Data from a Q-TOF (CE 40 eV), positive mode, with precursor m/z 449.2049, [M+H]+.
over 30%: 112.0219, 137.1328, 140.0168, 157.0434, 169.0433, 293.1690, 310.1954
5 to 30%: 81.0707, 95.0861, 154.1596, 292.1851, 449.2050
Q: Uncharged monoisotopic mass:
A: 448.1967
Q: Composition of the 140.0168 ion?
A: C6H6NOS+
Q: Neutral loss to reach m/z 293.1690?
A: C6H8N2OS
Q: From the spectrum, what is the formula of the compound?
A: C22H32N4O2S2
Q: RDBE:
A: 9
Q: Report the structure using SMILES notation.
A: Cc1nc(CC(=O)NCC2(C)CC(NC(=O)Cc3csc(C)n3)CC(C)(C)C2)cs1
